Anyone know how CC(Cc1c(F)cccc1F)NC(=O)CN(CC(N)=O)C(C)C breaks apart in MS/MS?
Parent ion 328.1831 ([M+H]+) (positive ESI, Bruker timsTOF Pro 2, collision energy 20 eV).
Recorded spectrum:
m/e: 87.055 129.103 172.094 184.094 241.115 283.162 286.136 328.183
Abundance: 0.031 0.311 0.054 0.042 0.288 1.000 0.055 0.272
annotation: [C3H7N2O+] [C6H13N2O+] [C9H12F2N+] [C10H12F2N+] [C12H15F2N2O+] [C15H21F2N2O+] - [C16H24F2N3O2+]
CCS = 175.3
